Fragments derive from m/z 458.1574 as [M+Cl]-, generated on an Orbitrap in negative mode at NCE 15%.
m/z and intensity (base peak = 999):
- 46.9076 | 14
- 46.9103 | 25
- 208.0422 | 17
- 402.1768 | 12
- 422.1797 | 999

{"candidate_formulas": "C20H24F3N5O2 (-0.5 ppm), C25H27ClFN3 (+0.6 ppm), C15H25ClF3N9 (+1.5 ppm), C25H29NO3S (+2.8 ppm), C16H33Cl2F2N3O3 (+3.1 ppm); 60 CHNOPSFCl formulas within 5 ppm", "formula": "C20H24F3N5O2", "groups": "amide, tertiary amine, benzene ring, piperidine, pyrazole, aryl fluoride", "smiles": "CC1CCCCN1CC(=O)Nc1ccc(F)c(NC(=O)c2cnn(C)c2C(F)F)c1"}
